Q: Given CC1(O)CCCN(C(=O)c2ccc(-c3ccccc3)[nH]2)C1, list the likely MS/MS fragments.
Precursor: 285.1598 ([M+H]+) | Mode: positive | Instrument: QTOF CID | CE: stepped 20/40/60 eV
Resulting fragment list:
98.0967  100
115.0544  94
170.0604  93
116.1070  28
267.1493  27
142.0652  8
285.1593  7
124.0759  7
70.0655  6
96.0447  2
89.0385  2
Collision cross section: 167.6
